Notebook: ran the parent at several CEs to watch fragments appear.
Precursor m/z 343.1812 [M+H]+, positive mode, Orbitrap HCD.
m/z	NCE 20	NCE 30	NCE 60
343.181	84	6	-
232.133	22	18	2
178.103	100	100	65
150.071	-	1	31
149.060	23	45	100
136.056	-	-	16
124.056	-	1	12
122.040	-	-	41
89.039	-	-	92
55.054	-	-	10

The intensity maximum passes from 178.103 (C11H13FN+) at low energy to 149.060 (C9H9O2+) at high energy.
Formula	C20H23FN2O2
Smiles	COCc1ccc(C(=O)NC2CCCN(c3ccccc3F)C2)cc1
